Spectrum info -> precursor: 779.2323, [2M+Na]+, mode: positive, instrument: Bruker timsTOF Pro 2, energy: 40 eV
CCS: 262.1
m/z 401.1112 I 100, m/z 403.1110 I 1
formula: C19H20F2N2O2S
